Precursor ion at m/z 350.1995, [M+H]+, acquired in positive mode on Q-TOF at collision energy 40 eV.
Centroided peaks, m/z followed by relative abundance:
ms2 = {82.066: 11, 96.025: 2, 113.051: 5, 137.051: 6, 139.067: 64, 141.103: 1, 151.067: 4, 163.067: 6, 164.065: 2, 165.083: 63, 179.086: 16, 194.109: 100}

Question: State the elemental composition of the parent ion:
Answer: C17H25FN5O2+
Question: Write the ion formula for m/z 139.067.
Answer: C7H8FN2+
Question: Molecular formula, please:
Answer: C17H24FN5O2
Question: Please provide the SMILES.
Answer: NC(=O)C1CCCN(C(=O)CN2CCN(c3ccc(F)cn3)CC2)C1
